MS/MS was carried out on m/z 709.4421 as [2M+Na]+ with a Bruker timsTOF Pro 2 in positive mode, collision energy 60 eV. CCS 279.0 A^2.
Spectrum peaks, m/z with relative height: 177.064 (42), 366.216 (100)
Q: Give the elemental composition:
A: C20H29N3O2
Q: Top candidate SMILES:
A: O=C1NCCCCC1NC(=O)N1CCC(CCc2ccccc2)CC1
